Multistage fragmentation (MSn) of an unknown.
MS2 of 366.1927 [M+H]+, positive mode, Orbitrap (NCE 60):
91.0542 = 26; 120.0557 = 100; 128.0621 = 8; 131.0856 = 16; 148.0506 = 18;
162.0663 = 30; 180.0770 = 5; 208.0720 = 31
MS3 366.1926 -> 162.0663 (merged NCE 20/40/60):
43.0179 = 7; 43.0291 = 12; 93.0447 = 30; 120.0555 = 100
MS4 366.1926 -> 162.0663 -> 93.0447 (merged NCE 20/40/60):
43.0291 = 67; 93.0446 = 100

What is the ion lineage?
C20H24N5O2+ -(C12H16N2O)-> C8H8N3O+ -(C3H3NO)-> C5H5N2+
1. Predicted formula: C20H23N5O2
2. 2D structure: c1ccccc1C1CN(C(=O)c2nc(-c3cnn(C)c3)oc2C)CC1CN
